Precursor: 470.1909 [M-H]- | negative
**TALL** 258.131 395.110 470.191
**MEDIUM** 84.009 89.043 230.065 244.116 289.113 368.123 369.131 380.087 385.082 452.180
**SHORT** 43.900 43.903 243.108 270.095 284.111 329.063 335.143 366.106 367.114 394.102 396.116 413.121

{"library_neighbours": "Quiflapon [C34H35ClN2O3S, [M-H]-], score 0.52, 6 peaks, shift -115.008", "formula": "C27H34ClNO2S", "fragments": "452.180 C27H31ClNOS-, 380.087 C22H19ClNOS-, 258.131 C16H20NS-, 244.116 C15H18NS-, 89.043 C4H9S-", "neutral_losses": "H2O (water) to 452.180", "class": "Indoles and derivatives / N-alkylindoles", "smiles": "CC(C)c1ccc2c(c1)c(SC(C)(C)C)c(CC(C)(C)C(=O)O)n2Cc1ccc(Cl)cc1", "instrument": "Orbitrap ID-X", "collision_energy": "30% (normalized)"}
